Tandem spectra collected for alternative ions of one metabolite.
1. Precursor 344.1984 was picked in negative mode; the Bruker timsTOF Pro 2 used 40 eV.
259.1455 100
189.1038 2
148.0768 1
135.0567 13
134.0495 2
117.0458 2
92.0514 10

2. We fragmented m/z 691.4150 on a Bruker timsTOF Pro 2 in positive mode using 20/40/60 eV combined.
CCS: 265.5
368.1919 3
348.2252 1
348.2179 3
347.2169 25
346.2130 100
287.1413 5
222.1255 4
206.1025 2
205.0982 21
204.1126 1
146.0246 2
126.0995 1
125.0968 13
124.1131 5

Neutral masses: 345.2057 from 344.1984 as [M-H]-, 345.2039 from 691.4150 as [2M+H]+.
FORMULA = C19H27N3O3
FRAGMENTS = from the [2M+H]+ precursor, 346.2130 C19H28N3O3+, 222.1255 C11H16N3O2+, 205.0982 C11H13N2O2+, 125.0968 C8H13O+, 124.1131 C8H14N+
SMILES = N(C(=O)c1cccc(NC(=O)NC(C)C)c1)C1(C)CCOC1C1CC1
